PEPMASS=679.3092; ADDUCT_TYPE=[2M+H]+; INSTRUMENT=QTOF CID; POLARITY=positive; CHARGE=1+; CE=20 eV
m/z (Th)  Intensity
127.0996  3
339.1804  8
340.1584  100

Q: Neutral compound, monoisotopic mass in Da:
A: 339.1507
Q: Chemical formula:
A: C15H19F2N5O2
Q: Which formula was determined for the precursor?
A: C30H39F4N10O4+
Q: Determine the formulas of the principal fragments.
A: 340.1584 C15H20F2N5O2+; 127.0996 C5H11N4+
Q: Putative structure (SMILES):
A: CC(NC(=O)NCc1cccc(OCC(F)F)c1)c1nncn1C
